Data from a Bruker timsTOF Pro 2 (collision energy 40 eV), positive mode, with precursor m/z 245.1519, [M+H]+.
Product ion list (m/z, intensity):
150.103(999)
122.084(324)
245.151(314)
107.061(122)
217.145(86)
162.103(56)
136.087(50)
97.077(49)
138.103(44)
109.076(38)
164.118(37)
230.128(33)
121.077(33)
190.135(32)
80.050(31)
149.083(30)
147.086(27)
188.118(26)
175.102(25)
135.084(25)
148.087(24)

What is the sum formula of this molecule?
C12H16N6
Top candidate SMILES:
CCc1cc(N2CCn3ncnc3C2)nc(C)n1
What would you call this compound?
4-ethyl-2-methyl-6-{5H,6H,7H,8H-[1,2,4]triazolo[1,5-a]pyrazin-7-yl}pyrimidine
